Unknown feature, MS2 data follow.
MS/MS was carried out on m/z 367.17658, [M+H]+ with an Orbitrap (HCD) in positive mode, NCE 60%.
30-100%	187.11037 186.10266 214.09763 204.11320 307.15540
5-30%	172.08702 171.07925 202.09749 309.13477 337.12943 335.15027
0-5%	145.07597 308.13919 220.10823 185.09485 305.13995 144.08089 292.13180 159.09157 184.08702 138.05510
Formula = C20H22N4O3
Smiles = Cc1nn(C)c2nc3c(c(C(=O)Nc4cc(OC)ccc4OC)c12)CCC3
Name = N-(2,5-dimethoxyphenyl)-1,3-dimethyl-1,5,6,7-tetrahydrocyclopenta[b]pyrazolo[4,3-e]pyridine-4-carboxamide
